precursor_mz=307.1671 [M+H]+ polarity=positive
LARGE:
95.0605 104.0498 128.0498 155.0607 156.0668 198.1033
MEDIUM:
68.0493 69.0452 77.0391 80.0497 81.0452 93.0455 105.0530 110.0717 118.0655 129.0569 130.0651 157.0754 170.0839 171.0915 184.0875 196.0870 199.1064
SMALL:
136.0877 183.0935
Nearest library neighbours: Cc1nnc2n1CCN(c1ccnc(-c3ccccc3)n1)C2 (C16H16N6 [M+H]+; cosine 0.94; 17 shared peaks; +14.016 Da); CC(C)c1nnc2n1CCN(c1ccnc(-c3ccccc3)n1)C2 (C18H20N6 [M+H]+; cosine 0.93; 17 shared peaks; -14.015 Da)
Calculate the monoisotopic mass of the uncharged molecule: 306.1593
What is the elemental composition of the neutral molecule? C17H18N6
Exercise: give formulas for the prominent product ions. 198.1033 C12H12N3+, 196.0870 C12H10N3+, 157.0754 C10H9N2+, 155.0607 C10H7N2+, 110.0717 C5H8N3+, 95.0605 C5H7N2+, 81.0452 C4H5N2+, 77.0391 C6H5+
Notable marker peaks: 77.0391 = phenyl
Total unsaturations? 12
Please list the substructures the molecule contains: benzene ring; pyrimidine
Connectivity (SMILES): CCc1nnc2n1CCN(c1ccnc(-c3ccccc3)n1)C2
Which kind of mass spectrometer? Bruker timsTOF Pro 2
CE: 60 eV
CCS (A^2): 181.1
